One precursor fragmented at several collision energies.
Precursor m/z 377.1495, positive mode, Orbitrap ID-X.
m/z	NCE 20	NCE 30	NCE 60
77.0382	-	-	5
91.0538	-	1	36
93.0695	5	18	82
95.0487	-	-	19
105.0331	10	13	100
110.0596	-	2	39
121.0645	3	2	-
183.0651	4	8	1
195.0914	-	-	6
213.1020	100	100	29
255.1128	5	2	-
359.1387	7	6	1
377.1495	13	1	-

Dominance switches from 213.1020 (C13H13N2O+) to 105.0331 (C7H5O+) across the collision energy range.
Adduct: [M+H]+
Formula: C22H20N2O4
Smiles: O=C(Nc1cccc(NC(=O)C2C3CC4OC(=O)C2C4C3)c1)c1ccccc1
Name: 2-oxo-N-{3-[(phenylcarbonyl)amino]phenyl}hexahydro-2H-3,5-methanocyclopenta[b]furan-7-carboxamide
